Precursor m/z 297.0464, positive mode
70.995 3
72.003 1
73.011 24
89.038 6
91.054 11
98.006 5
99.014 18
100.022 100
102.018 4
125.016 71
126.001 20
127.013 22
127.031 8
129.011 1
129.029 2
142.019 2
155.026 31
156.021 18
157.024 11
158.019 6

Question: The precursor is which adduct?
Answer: [M+H]+
Question: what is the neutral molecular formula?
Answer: C13H13ClN2O2S
Question: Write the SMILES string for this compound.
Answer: COc1ccc(Cl)cc1CNC(=O)c1scnc1C
Question: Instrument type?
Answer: Bruker timsTOF Pro 2
Question: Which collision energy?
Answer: 40 eV
Question: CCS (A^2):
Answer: 171.5
